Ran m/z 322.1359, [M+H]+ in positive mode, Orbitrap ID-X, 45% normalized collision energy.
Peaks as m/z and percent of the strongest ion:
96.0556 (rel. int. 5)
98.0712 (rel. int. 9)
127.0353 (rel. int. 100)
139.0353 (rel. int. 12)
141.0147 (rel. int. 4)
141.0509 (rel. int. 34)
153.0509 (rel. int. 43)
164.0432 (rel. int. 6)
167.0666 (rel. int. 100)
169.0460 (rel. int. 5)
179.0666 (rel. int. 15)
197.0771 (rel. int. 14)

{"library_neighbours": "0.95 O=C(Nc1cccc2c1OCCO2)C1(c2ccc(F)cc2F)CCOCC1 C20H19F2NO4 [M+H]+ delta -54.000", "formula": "C16H17F2N3O2", "fragments": "167.0666 C10H9F2+; 153.0509 C9H7F2+; 127.0353 C7H5F2+", "groups": "amide; benzene ring; pyrazole; aryl fluoride", "name": "4-(2,4-difluorophenyl)-N-(1-methyl-1H-pyrazol-4-yl)oxane-4-carboxamide", "smiles": "Cn1cc(NC(=O)C2(c3ccc(F)cc3F)CCOCC2)cn1"}
